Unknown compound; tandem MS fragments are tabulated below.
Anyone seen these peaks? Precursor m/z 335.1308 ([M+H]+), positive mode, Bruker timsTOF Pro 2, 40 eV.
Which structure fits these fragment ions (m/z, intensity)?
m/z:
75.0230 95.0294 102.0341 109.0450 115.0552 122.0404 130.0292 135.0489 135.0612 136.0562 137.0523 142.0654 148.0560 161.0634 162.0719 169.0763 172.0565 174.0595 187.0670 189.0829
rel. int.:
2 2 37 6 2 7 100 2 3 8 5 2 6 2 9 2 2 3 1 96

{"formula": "C19H15FN4O", "smiles": "N#Cc1ccc(C(=O)NCCc2ccn(-c3ccc(F)cc3)n2)cc1"}
